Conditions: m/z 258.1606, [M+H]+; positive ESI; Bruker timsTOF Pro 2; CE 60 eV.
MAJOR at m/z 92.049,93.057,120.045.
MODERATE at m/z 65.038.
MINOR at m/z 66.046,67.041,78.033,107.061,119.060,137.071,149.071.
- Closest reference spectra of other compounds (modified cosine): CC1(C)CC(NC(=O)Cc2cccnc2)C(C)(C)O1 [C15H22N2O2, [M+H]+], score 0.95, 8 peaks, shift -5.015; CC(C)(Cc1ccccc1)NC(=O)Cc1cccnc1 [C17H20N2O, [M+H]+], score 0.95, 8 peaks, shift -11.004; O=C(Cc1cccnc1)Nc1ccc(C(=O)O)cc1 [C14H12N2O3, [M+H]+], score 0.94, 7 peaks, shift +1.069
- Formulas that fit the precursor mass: C15H19N3O (+2.0 ppm), C13H24NO2P (-4.4 ppm), C14H24ClNO (-5.1 ppm), C10H19F4N3 (+7.1 ppm), C8H16FN9 (+8.0 ppm); 8 CHNOPSFCl formulas within 10 ppm
- Molecular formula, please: C15H19N3O
- Name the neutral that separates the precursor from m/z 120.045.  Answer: C8H14N2
- Structure, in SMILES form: CC(C1CC1)N(CCC#N)C(=O)Cc1cccnc1
- Identity: N-(2-cyanoethyl)-N-(1-cyclopropylethyl)-2-(pyridin-3-yl)acetamide
